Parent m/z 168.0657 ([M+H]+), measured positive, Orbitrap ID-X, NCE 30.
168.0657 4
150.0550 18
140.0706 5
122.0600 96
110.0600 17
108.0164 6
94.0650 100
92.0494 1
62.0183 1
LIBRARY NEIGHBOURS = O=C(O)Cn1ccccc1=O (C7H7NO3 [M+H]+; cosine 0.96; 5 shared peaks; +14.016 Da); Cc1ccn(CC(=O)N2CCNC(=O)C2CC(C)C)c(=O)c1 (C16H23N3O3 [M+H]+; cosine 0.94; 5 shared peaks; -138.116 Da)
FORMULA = C8H9NO3
FRAGMENTS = 150.0550 C8H8NO2+, 140.0706 C7H10NO2+, 122.0600 C7H8NO+, 110.0600 C6H8NO+, 94.0650 C6H8N+
SMILES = O=C(O)Cn1ccc(C)cc1=O
